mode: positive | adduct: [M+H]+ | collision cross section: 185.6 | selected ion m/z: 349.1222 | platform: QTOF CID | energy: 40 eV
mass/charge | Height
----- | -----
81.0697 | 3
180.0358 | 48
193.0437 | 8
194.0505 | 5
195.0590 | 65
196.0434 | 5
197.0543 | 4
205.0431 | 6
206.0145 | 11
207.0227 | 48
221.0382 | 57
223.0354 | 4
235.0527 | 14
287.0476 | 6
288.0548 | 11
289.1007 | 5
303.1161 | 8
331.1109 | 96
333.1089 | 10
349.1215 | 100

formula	C17H20N2O4S
name	1-{[(5-methoxy-2-methyl-1,3-benzothiazol-6-yl)carbamoyl]methyl}cyclopentane-1-carboxylic acid
smiles	COc1cc2nc(C)sc2cc1NC(=O)CC1(C(=O)O)CCCC1
